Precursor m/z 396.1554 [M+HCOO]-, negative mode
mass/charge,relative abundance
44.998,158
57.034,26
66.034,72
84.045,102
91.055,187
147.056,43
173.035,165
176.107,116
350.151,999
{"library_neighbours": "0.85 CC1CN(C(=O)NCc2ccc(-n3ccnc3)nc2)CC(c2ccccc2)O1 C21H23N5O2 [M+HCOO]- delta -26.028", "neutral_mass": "351.1583", "formula": "C20H21N3O3", "fragments": "350.151 C20H20N3O3-; 176.107 C11H14NO-; 173.035 C9H5N2O2-; 147.056 C8H7N2O-; 91.055 C7H7-; 84.045 C4H6NO-; 66.034 C4H4N-", "neutral_losses": "CH2O2 (formic acid from the adduct) to 350.151", "smiles": "Cc1nc2cc(NC(=O)N3CCOC(Cc4ccccc4)C3)ccc2o1", "instrument": "Orbitrap ID-X", "collision_energy": "merged NCE 15/20/60"}
